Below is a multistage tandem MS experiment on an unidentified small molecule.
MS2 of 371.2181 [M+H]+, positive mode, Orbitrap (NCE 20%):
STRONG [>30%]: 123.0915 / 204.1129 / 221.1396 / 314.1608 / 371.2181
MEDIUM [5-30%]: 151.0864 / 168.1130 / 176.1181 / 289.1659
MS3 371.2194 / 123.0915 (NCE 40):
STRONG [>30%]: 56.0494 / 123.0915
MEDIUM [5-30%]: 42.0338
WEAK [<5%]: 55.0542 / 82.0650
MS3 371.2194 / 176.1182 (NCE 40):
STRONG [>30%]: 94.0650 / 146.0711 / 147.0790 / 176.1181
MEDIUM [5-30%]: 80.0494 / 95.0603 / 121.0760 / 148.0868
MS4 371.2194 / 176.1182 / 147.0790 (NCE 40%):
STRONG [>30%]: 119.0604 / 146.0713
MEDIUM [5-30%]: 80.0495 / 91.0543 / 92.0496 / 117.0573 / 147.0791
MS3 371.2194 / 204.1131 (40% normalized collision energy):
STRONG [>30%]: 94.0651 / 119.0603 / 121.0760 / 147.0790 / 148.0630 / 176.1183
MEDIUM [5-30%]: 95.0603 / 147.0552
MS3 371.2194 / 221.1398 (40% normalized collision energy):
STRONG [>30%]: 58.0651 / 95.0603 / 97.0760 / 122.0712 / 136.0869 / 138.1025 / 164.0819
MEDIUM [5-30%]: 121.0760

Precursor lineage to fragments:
C19H27N6O2+, minus C12H16N4O2 gives C7H11N2+
C19H27N6O2+, minus C9H13N3O2 gives C10H14N3+, minus C2H5 gives C8H9N3+
C19H27N6O2+, minus C8H13N3O gives C11H14N3O+
C19H27N6O2+, minus C8H10N2O gives C11H17N4O+
Deduce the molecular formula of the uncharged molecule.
C19H26N6O2
Structure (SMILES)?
Cc1nn(C)c(C)c1CC(=O)NC1CC(=O)N(C2CC2)C1c1ccnn1C
